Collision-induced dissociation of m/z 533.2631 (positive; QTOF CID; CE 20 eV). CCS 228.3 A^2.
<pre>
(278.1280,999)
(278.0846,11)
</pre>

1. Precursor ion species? [2M+Na]+
2. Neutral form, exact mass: 255.1372
3. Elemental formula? C15H17N3O
